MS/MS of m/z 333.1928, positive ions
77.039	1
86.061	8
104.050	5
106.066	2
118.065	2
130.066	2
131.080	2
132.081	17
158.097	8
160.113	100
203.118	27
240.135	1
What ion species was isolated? [M+H]+. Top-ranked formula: C17H24N4O3. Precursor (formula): C17H25N4O3+. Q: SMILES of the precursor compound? NC(=O)C1CN(C(=O)NC2CCCN(c3ccccc3)C2)CCO1. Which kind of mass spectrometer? Bruker timsTOF Pro 2. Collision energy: 40 eV. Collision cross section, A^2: 182.0.
